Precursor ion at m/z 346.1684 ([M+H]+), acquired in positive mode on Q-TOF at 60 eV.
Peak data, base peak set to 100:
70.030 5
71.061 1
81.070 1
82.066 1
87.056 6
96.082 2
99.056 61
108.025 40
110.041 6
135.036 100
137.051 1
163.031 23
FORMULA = C17H20FN5O2
SMILES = O=C1NCCN1CC1CCN(C(=O)c2ncc3c(F)cccn23)CC1
